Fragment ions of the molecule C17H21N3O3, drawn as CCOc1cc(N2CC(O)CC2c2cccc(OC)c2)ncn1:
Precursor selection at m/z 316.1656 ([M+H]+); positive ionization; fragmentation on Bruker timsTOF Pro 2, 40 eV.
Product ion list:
Large: 288.1346 [C15H18N3O3+] 159.0811 [C11H11O+] 154.0619 [C6H8N3O2+] 144.0576 [C8H6N3+]. Medium: 316.1649 [C17H22N3O3+] 270.1243 [C15H16N3O2+] 226.0868 211.0629 198.0922 183.0686 182.0928 [C8H12N3O2+] 171.0808 127.0548 [C10H7+] 124.0511 [C5H6N3O+] 112.0507 110.0241 82.0289 [C4H4NO+]. Small: 167.0738 158.0736 [C9H8N3+] 136.0514 [C6H6N3O+].
Ion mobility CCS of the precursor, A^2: 172.2
